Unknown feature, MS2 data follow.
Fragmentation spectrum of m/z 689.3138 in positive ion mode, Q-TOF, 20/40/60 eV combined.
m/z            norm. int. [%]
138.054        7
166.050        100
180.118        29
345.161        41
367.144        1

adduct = [2M+H]+
neutral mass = 344.1536
precursor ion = C38H43F2N4O6+
fragments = 345.161 C19H22FN2O3+, 180.118 C11H15FN+, 166.050 C8H8NO3+
formula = C19H21FN2O3
rdbe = 10
groups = amide, benzene ring, pyridine, pyrrolidine, aryl fluoride
smiles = Cc1cc(O)cc(=O)n1CC(=O)N1CCC(Cc2ccc(F)cc2)C1
